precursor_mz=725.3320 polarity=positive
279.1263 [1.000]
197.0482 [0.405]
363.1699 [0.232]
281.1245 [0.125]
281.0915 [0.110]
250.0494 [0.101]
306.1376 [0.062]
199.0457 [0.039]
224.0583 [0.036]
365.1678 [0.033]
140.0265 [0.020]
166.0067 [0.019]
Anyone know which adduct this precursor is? [2M+H]+. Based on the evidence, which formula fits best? C17H23ClN6O. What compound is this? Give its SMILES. CN(C(=O)c1ccc(NCc2nnnn2C)cc1Cl)C1CCCCC1. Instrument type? Bruker timsTOF Pro 2. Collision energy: 60 eV. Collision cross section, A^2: 262.7.
